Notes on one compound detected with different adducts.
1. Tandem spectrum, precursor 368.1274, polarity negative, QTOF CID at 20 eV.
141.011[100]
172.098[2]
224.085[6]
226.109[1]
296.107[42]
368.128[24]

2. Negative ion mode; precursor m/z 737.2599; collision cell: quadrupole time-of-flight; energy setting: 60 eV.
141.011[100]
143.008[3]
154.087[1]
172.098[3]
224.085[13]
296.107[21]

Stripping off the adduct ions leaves 369.1347 from 368.1274 as [M-H]-, 369.1336 from 737.2599 as [2M-H]-.
Question: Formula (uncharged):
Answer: C18H24ClNO5
Question: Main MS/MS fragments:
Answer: from the [M-H]- precursor, 296.107 C15H19ClNO3-, 224.085 C12H15ClNO-, 141.011 C7H6ClO-
Question: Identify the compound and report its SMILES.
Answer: Cc1cc(Cl)ccc1OC(C)C(=O)N(CCC(=O)O)C1CCOCC1
Question: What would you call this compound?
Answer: 3-[2-(4-chloro-2-methylphenoxy)-N-(oxan-4-yl)propanamido]propanoic acid
